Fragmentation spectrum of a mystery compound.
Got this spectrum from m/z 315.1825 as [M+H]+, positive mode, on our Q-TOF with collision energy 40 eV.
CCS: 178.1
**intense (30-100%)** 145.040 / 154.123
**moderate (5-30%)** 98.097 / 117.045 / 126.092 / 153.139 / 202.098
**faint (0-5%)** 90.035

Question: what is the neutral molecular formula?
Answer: C17H22N4O2
Question: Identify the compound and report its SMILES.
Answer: O=C(NCCCN1CCCCCC1=O)c1cccc2[nH]ncc12
